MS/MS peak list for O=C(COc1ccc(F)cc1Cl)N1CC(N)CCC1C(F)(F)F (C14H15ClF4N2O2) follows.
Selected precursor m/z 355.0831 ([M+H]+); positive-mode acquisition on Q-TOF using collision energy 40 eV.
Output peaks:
82.066:3 95.030:21 96.081:4
111.000:5 124.078:4 128.991:15
131.007:23 131.055:5 151.061:6
152.069:37 156.997:3 159.001:100
164.069:11 165.077:3 173.065:3
193.072:7
